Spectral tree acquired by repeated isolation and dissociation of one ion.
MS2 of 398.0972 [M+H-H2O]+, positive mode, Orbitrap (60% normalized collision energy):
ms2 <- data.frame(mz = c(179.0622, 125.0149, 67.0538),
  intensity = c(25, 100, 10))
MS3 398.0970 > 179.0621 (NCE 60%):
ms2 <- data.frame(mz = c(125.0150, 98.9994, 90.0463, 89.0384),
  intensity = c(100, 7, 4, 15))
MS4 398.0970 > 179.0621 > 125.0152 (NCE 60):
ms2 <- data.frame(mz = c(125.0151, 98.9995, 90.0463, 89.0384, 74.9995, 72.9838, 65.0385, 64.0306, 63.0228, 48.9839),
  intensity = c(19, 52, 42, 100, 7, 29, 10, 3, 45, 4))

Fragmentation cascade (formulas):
C22H21ClNO2S+ -(C11H9NO2S)-> C11H12Cl+ -(C4H6)-> C7H6Cl+
- Which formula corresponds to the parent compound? C22H22ClNO3S
- SMILES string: O=C(NCC(O)(c1ccsc1)c1ccco1)C1(c2ccc(Cl)cc2)CCCC1
